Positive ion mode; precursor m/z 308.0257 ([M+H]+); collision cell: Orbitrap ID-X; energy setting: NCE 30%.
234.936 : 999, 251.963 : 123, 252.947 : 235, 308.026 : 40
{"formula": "C9H14IN3O", "fragments": "251.963 C5H7IN3O+; 234.936 C5H4IN2O+", "rdbe": "4", "smiles": "CCC(C)NC(=O)c1nn(C)cc1I"}
